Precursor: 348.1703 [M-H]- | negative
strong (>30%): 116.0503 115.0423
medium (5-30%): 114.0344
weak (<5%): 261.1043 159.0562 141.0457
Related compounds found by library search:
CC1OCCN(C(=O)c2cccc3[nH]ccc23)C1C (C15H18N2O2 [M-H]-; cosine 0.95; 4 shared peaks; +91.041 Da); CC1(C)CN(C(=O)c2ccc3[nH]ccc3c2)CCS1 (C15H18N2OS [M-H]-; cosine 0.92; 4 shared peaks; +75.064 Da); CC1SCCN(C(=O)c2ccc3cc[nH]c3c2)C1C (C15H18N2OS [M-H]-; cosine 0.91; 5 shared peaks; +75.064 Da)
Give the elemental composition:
C21H23N3O2
What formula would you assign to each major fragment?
116.0503 C8H6N-, 115.0423 C8H5N-, 114.0344 C8H4N-
Proposed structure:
O=C(NCc1ccccc1CN1CCC(O)C1)c1cccc2[nH]ccc12
Instrument:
Bruker timsTOF Pro 2
Which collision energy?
60 eV
Collision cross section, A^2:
181.2
